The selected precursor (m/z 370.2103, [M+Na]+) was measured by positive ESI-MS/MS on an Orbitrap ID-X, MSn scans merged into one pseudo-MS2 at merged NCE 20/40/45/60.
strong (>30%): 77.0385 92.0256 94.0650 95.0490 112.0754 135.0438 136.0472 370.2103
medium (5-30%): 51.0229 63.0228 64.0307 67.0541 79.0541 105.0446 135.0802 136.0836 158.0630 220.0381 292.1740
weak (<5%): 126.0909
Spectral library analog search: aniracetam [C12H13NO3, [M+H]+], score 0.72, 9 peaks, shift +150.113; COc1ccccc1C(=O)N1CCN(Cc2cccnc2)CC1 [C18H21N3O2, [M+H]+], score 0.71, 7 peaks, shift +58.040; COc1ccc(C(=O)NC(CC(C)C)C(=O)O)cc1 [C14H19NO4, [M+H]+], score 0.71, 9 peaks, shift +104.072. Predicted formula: C19H29N3O3. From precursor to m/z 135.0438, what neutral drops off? C11H22N3NaO. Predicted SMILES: CCN(CC)C(=O)CN1CCCN(C(=O)c2ccccc2OC)CC1.
